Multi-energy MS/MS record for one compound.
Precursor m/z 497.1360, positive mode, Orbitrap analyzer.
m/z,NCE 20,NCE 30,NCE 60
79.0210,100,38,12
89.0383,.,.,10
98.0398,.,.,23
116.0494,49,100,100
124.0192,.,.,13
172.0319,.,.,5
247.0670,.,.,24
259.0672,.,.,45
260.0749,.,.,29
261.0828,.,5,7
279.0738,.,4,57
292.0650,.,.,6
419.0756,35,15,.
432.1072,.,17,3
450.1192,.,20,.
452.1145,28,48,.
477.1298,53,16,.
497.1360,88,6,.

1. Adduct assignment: [M+H]+
2. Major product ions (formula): 477.1298 C24H16F3N6O2+; 452.1145 C23H14F4N5O+; 450.1192 C23H15F3N5O2+; 432.1072 C23H13F3N5O+; 116.0494 C8H6N+; 89.0383 C7H5+
3. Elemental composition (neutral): C24H16F4N6O2
4. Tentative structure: Cc1c(NC(=O)c2cc(C(N)=O)nc3cc(F)ccc23)c(C(F)(F)F)nn1Cc1ccc(C#N)cc1
